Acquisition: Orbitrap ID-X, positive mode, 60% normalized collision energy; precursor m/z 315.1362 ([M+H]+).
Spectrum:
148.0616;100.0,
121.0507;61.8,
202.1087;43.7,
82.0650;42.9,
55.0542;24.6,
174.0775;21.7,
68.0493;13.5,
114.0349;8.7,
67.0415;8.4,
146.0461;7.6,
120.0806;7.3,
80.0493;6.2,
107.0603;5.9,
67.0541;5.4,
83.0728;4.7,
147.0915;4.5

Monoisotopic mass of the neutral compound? 314.1291. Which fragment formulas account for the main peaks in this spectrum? 202.1087 C10H12N5+, 148.0616 C6H6N5+, 121.0507 C5H5N4+. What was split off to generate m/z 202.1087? C5H4FNO. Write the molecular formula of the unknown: C15H15FN6O. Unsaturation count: 11. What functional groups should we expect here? aniline nitrogen, pyridine, pyrrolidine, aryl fluoride. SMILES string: Fc1ccc(OCC2CCN(c3ccc4nncn4n3)C2)nc1.
